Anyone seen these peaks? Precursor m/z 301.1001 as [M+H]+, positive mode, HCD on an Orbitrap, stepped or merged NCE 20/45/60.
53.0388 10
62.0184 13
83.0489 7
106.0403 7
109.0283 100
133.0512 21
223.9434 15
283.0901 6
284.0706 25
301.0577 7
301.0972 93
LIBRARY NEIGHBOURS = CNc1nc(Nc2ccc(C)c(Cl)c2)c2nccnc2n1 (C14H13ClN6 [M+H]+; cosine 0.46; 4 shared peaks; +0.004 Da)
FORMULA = C16H16N2O2S
FRAGMENTS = 283.0901 C16H15N2OS+, 109.0283 C6H5O2+, 83.0489 C5H7O+, 53.0388 C4H5+
GROUPS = amide, nitrile, furan, thiophene
SMILES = Cc1ccc(C(=O)Nc2sc3c(c2C#N)CCC(C)C3)o1
